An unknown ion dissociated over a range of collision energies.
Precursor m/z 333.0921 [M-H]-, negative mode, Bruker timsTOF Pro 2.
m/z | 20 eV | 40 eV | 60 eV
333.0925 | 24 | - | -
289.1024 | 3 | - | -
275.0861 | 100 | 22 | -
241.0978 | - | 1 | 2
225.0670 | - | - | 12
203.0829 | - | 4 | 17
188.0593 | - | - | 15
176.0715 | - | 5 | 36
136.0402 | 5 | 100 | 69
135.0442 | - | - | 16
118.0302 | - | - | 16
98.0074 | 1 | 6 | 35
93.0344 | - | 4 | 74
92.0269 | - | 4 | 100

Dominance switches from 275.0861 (C14H15N2O2S-) to 92.0269 (C6H4O-) across the collision energy range.
1. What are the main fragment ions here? 275.0861 C14H15N2O2S-, 176.0715 C10H10NO2-, 136.0402 C7H6NO2-, 135.0442 C8H7O2-, 118.0302 C7H4NO-, 98.0074 C4H4NS-, 93.0344 C6H5O-, 92.0269 C6H4O-
2. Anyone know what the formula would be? C16H18N2O4S
3. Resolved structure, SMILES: Cc1cnc(C(C)(C)NC(=O)c2cccc(OCC(=O)O)c2)s1
4. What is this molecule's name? 2-(3-{[2-(5-methyl-1,3-thiazol-2-yl)propan-2-yl]carbamoyl}phenoxy)acetic acid
